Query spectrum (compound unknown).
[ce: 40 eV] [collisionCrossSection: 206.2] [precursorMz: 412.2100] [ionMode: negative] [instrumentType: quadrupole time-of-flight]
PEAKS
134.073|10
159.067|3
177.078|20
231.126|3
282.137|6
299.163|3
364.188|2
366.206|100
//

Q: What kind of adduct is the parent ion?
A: [M+HCOO]-
Q: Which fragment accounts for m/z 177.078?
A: C8H9N4O-
Q: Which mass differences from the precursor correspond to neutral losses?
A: CH2O2 (formic acid from the adduct) to 366.206
Q: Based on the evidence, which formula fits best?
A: C19H25N7O
Q: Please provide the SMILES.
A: Nc1nc(C2CC2)ncc1C(=O)N1CCC(c2nnc3n2CCCC3)CC1
